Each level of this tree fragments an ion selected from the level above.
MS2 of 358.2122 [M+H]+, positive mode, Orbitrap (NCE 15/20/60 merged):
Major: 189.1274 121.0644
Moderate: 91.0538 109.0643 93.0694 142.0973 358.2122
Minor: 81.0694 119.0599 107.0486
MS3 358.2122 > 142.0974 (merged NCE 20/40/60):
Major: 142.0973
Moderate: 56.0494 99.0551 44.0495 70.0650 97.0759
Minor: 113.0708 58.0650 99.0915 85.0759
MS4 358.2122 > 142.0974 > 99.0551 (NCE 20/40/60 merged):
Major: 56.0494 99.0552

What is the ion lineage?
C20H28N3O3+ -(C14H16O2)-> C6H12N3O+ -(C2H5N)-> C4H7N2O+
formula	C20H27N3O3
smiles	COc1ccccc1C1(C(=O)N2CCN3C(=O)NCC3C2)CCCCC1
